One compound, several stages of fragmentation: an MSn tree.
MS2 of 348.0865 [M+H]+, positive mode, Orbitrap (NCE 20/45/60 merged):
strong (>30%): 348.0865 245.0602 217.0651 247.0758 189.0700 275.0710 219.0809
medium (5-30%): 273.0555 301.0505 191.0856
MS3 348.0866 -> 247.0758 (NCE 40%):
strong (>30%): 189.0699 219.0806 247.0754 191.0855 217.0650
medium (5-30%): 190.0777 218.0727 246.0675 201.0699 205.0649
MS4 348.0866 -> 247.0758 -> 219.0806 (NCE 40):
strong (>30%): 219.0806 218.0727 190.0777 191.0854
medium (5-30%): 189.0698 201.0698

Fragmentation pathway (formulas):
C20H14NO5+ -(C3H3NO3)-> C17H11O2+ -(CO)-> C16H11O+
{"formula": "C20H13NO5", "name": "Helioxanthin derivative 5-4-2", "smiles": "O=C1NCc2c1cc1ccc3c(c1c2-c1ccc2c(c1)OCO2)OCO3"}
